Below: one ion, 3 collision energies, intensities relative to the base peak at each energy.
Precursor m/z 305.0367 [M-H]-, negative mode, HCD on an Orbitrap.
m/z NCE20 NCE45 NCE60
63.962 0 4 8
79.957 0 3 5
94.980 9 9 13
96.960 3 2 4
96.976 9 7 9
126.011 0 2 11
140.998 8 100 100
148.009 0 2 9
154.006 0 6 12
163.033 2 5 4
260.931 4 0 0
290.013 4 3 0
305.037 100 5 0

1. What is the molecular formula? C11H15ClN2O4S
2. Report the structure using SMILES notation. COc1ccc(Cl)cc1NS(=O)(=O)N1CCOCC1
